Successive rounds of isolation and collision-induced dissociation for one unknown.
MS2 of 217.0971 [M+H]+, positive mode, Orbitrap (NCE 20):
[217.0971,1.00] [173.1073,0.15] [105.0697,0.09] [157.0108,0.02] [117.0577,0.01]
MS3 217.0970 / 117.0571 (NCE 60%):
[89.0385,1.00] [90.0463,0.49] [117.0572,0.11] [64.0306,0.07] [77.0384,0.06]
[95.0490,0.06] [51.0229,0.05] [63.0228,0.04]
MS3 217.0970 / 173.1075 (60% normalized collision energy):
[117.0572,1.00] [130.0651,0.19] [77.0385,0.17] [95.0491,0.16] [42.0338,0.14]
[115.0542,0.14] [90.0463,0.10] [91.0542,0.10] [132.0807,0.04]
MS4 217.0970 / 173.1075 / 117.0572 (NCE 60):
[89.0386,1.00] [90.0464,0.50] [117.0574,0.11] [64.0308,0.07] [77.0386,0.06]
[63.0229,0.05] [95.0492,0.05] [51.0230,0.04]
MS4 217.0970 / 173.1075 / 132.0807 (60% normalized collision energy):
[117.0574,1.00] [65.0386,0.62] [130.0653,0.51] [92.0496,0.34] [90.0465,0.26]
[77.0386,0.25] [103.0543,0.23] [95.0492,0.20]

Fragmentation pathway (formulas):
C12H13N2O2+, minus CO2 gives C11H13N2+, minus C2H3N gives C9H10N+
Elemental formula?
C12H12N2O2
Connectivity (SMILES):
Cc1nn(-c2ccccc2)c(C)c1C(=O)O
Molecule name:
3,5-Dimethyl-1-phenyl-1H-pyrazole-4-carboxylic acid
